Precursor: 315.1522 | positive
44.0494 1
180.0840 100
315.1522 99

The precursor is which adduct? [M+H]+. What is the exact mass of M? 314.1453. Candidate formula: C18H22N2OS. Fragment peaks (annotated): 180.0840 C10H14NS+. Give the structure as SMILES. Cc1ccccc1NC(=O)CN1CCC(c2cccs2)CC1. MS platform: Orbitrap ID-X. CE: 20% (normalized).
